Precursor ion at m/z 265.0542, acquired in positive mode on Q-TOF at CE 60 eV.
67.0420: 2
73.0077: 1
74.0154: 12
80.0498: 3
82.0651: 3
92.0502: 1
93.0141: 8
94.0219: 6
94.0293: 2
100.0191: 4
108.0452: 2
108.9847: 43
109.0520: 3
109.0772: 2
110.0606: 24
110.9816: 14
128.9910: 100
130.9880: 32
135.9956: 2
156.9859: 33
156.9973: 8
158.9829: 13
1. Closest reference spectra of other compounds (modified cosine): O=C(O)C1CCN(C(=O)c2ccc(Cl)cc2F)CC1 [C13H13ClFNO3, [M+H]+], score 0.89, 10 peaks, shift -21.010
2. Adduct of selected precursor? [M+H]+
3. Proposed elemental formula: C13H10ClFN2O
4. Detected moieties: amide, benzene ring, pyridine, aryl fluoride, aryl chloride
5. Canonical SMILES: Cc1cnccc1NC(=O)c1ccc(Cl)cc1F
